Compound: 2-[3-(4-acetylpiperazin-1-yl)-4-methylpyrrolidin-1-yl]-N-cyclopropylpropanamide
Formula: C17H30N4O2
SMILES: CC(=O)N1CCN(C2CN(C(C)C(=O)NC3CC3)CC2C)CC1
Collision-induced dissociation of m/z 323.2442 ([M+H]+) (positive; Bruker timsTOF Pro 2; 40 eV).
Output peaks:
70.0651; 7 | 82.0649; 4 | 84.0808; 11 | 86.0600; 3 | 99.0916; 2 | 100.0763; 3 | 110.0966; 100 | 111.0918; 3 | 112.0756; 5 | 112.1124; 26 | 124.1124; 8 | 137.1072; 3 | 141.1027; 6 | 153.1385; 4 | 167.1059; 3 | 169.1216; 13 | 195.1496; 9 | 196.1451; 7 | 209.1526; 5 | 238.1918; 19
